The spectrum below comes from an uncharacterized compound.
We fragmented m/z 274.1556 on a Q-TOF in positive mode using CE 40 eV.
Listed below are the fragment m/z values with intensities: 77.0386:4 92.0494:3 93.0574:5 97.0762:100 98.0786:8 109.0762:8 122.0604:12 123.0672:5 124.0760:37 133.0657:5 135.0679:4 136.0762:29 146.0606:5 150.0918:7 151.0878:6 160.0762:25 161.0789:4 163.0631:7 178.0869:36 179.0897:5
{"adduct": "[M+H]+", "formula": "C15H19N3O2", "smiles": "COc1ccc(NC(=O)CCn2nc(C)cc2C)cc1"}
